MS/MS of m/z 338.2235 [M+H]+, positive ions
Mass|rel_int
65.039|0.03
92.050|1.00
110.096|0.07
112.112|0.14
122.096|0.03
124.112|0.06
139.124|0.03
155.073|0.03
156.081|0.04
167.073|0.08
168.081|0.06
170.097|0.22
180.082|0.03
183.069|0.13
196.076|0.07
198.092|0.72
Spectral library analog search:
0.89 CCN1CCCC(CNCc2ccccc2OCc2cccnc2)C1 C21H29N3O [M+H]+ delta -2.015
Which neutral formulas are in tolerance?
C21H27N3O (+2.4 ppm), C20H32ClNO (-3.0 ppm), C17H33ClFNO2 (-6.4 ppm); 17 CHNOPSFCl formulas within 10 ppm
Formula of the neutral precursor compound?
C21H27N3O
Identify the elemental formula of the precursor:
C21H28N3O+
What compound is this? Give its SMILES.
c1cncc(COc2ccccc2CNCC2CCN(C3CC3)C2)c1
Identify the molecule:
[(1-cyclopropylpyrrolidin-3-yl)methyl]({2-[(pyridin-3-yl)methoxy]phenyl}methyl)amine
MS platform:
Bruker timsTOF Pro 2
Which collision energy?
40 eV
Collision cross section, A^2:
176.5
